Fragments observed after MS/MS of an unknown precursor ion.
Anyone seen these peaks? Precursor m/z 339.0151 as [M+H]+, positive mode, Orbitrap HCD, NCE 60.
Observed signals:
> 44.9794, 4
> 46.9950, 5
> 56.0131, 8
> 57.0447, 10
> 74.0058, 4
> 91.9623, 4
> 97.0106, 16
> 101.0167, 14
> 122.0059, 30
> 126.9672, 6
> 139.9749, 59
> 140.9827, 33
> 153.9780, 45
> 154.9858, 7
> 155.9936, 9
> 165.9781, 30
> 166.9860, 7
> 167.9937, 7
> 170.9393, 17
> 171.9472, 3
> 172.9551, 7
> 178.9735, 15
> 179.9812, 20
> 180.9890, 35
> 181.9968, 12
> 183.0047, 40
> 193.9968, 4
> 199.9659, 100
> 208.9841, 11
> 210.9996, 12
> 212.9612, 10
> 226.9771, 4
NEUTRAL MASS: 338.0078
PRECURSOR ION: C11H11N6OS3+
FRAGMENTS: 183.0047 C7H7N2S2+; 180.9890 C7H5N2S2+; 165.9781 C7H4NS2+
FORMULA: C11H10N6OS3
RDBE: 10
GROUPS: amide, thioether, thiophene, thiazole
SMILES: Cn1nnnc1SCC(=O)Nc1nc(-c2cccs2)cs1
